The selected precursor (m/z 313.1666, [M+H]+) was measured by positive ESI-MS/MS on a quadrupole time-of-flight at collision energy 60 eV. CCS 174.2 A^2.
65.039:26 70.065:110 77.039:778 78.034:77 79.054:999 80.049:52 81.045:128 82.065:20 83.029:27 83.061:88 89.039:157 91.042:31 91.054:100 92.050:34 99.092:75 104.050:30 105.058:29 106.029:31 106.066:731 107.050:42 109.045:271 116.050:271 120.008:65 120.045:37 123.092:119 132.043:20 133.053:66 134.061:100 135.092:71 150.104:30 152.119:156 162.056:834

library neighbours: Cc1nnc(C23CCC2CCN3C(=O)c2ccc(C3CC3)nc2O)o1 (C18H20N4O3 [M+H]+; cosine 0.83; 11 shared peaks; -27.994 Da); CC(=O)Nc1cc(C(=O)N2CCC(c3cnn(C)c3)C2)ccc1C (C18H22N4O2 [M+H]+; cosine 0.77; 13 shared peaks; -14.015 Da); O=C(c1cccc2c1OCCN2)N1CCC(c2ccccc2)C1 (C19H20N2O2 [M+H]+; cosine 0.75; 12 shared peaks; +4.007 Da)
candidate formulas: C17H20N4O2 (+2.2 ppm), C16H25ClN2O2 (-3.6 ppm), C9H24N6O4S (+4.3 ppm), C16H24O6 (+6.5 ppm), C10H25FN6S2 (+8.7 ppm); 31 CHNOPSFCl formulas within 10 ppm
formula: C17H20N4O2
groups: amide; pyridine; piperidine; pyrazole
smiles: O=C(c1ccc(C2CC2)nc1O)N1CCCC(c2ccn[nH]2)C1
